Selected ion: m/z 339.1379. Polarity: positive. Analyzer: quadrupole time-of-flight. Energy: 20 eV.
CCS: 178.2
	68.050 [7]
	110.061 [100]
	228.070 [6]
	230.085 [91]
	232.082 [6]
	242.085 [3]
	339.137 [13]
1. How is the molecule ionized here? [M+H]+
2. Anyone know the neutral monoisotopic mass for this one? 338.1300
3. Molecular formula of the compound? C16H22N2O4S
4. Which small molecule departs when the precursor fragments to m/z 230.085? C6H7NO
5. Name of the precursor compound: [(3,5-dimethyl-1,2-oxazol-4-yl)methyl][2-(3-methoxybenzenesulfonyl)ethyl]methylamine
6. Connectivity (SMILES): COc1cccc(S(=O)(=O)CCN(C)Cc2c(C)noc2C)c1
